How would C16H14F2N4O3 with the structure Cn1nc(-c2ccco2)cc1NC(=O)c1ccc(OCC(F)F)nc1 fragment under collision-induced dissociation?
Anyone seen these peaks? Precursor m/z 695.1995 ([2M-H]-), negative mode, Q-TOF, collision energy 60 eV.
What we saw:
* (347.0963,999)
* (327.0897,357)
Ion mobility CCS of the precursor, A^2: 260.5
